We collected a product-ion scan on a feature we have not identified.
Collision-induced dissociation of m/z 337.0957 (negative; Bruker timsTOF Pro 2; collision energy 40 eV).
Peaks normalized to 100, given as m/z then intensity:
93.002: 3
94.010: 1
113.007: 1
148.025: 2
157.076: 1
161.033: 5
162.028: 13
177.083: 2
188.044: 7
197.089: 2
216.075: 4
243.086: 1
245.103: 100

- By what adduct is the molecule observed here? [M-H]-
- What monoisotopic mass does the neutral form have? 338.1024
- Molecular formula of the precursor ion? C12H16F3N4O2S-
- Neutral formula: C12H17F3N4O2S
- Output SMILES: CCS(=O)(=O)N1CCC(Nc2ccc(C(F)(F)F)nn2)CC1
